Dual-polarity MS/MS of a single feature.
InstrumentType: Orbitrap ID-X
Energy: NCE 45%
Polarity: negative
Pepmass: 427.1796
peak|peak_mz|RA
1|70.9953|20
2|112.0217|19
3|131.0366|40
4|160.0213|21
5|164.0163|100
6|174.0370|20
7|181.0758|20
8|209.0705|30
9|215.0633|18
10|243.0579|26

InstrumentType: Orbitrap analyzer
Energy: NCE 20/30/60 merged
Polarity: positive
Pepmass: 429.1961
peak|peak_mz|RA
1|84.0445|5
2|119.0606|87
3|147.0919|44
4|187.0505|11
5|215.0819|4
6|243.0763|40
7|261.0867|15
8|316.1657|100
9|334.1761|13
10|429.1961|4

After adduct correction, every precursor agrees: 428.1869 from 427.1796 as [M-H]-; 428.1888 from 429.1961 as [M+H]+.
{"formula": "C22H28N4O3S", "fragments": "from the [M-H]- precursor, 215.0633 C12H11N2S-, 112.0217 C5H6NS-", "smiles": "CCN(CC)CCCN1C(=O)C(O)=C(C(=O)c2sc(C)nc2C)C1c1ccncc1"}
